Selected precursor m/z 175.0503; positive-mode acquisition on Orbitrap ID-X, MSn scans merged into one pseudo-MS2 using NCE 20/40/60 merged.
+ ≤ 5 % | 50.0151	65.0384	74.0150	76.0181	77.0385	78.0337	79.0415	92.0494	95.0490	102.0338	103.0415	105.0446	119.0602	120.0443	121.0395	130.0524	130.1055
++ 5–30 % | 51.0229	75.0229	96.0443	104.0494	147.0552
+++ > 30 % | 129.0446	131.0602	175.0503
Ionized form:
[M+H]+
Losses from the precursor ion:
CO (carbon monoxide) to 147.0552; CO2 (carbon dioxide) to 131.0602; CH2O2 (formic acid (or H2O + CO)) to 129.0446
Top-ranked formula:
C9H6N2O2
SMILES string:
O=C(O)c1cnc2cnccc2c1
Which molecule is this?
1,7-NAPHTHYRIDINE-3-CARBOXYLIC ACID
